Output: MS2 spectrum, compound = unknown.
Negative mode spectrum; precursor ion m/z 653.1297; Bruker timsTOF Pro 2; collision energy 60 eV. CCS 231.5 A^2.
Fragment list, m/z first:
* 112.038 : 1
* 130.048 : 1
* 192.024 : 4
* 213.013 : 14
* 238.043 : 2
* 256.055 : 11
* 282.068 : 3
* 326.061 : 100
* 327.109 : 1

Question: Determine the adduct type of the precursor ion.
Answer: [2M-H]-
Question: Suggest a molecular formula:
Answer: C15H15ClFNO4
Question: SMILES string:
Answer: O=C(O)C1CN(C(=O)C2CC2c2c(F)cccc2Cl)CCO1
